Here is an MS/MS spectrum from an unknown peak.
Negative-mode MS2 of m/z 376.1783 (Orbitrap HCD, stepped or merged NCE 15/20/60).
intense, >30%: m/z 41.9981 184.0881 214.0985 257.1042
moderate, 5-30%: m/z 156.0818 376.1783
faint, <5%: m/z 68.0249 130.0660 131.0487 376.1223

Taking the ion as [M-H]-, the neutral mass is 376.1783 + 1.0073 = 377.1856 Da.
Candidates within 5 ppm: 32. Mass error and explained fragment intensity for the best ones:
C10H28FN7O5S -0.2 ppm, 98%
C21H23N5O2 +1.1 ppm, 100%
C18H24FN5O3 -2.0 ppm, 100%
Candidate C21H23N5O2 preferred (+1.1 ppm, RDBE 13); candidates such as C18H24FN5O3 achieve the same coverage only with more heteroatom kinds.
Consistent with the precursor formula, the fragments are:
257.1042 C13H13N4O2-, loss of C8H9N
214.0985 C12H12N3O-, loss of C9H10N2O
184.0881 C11H10N3-, loss of C10H12N2O2
41.9981 CNO-, loss of C20H22N4O; cyanate
Possible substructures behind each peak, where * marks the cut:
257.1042 *NC(=O)Nc1cccc(-c2n[nH]c3c2COCC3)c1
214.0985 *Nc1cccc(-c2n[nH]c3c2COCC3)c1
Annotation: Cc1cnccc1CCNC(=O)Nc1cccc(-c2n[nH]c3c2COCC3)c1, C21H23N5O2
